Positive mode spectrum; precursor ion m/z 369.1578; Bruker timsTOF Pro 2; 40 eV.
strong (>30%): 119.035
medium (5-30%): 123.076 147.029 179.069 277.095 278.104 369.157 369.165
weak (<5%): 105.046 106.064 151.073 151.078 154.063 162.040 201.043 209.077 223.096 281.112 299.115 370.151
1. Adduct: [M+Na]+
2. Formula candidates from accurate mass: C22H22N2O2 (+1.3 ppm), C16H27ClN2O4 (+7.6 ppm), C20H21F3N2 (+8.4 ppm); 54 CHNOPSFCl formulas within 10 ppm
3. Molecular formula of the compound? C22H22N2O2
4. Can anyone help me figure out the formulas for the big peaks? 119.035 C5H6NNaO+
5. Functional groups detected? amide, benzene ring, alkyne
6. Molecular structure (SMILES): C#CCNC(=O)CC(=O)N1CCc2ccccc2C1Cc1ccccc1
